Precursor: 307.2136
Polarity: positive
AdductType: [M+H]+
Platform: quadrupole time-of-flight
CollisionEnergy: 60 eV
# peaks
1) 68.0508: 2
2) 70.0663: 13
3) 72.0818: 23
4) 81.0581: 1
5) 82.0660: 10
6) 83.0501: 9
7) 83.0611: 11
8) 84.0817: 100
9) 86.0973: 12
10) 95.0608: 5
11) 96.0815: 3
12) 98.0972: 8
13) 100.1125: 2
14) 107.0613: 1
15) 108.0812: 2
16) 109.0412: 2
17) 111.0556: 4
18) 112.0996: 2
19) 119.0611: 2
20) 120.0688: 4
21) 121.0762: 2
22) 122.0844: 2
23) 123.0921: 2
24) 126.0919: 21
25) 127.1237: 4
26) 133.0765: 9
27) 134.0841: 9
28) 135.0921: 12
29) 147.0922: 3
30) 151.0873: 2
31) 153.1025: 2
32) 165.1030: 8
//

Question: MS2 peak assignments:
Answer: 135.0921 C8H11N2+, 126.0919 C7H12NO+, 86.0973 C5H12N+, 84.0817 C5H10N+, 83.0611 C4H7N2+, 82.0660 C5H8N+, 72.0818 C4H10N+, 70.0663 C4H8N+
Question: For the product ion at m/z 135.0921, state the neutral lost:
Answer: C8H16N2O2
Question: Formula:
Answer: C16H26N4O2
Question: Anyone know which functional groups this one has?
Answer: lactam; tertiary amine; imidazole
Question: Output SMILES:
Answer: CCN1CCCN(CC2CCOC2c2nccn2C)CC1=O
